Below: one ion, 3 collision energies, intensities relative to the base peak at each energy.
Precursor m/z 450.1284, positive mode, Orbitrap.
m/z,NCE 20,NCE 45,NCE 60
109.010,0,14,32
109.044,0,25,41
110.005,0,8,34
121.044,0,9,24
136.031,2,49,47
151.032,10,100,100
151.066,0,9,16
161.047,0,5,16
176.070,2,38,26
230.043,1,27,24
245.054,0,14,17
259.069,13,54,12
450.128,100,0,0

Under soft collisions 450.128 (C24H21FN3O3S+) leads; under hard collisions 151.032 (C7H7N2S+) leads.
adduct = [M+H]+
fragments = 259.069 C14H12FN2S+, 245.054 C13H10FN2S+, 230.043 C13H9FNS+, 176.070 C10H10NO2+, 161.047 C9H7NO2+, 151.032 C7H7N2S+, 121.044 C8H6F+, 110.005 C5H4NS+
formula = C24H20FN3O3S
smiles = O=C1NCCc2c(OCC(=O)N3N=C(c4cccs4)CC3c3ccc(F)cc3)cccc21
